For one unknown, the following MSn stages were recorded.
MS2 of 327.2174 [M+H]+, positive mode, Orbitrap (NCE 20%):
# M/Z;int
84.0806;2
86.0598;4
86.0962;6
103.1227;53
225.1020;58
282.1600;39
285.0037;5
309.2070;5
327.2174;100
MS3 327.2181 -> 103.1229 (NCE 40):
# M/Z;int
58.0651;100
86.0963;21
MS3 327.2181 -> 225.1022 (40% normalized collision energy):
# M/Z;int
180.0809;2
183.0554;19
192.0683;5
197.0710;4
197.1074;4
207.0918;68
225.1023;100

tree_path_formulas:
C19H27N4O+ -(C14H12N2O)-> C5H15N2+
C19H27N4O+ -(C5H14N2)-> C14H13N2O+
Top-ranked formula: C19H26N4O. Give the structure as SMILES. CN(C)CCCNC(=O)c1ccccc1-c1n[nH]c2c1CCCC2.
